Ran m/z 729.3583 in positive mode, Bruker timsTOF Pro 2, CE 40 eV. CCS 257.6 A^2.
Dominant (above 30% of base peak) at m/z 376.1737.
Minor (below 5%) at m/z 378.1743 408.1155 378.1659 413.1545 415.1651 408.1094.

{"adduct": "[2M+Na]+", "formula": "C19H23N5O2", "fragments": "376.1737 C19H23N5NaO2+"}
